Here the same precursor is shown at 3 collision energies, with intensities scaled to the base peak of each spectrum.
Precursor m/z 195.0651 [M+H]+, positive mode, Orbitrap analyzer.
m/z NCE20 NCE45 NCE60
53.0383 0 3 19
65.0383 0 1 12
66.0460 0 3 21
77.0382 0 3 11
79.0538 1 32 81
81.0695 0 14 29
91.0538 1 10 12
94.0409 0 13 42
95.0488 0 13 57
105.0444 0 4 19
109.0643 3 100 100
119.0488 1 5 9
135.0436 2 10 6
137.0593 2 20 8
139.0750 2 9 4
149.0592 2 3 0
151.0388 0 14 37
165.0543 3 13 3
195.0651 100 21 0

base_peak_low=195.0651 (C10H11O4+); base_peak_high=109.0643 (C7H9O+)
formula	C10H10O4
class	Organoheterocyclic compounds / Isocoumarans
np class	Polyketides; Cyclic polyketides; Phthalide derivatives
name	5,7-Dimethoxyphthalide
smiles	COc1cc2c(c(OC)c1)C(=O)OC2
reported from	Helichrysum italicum
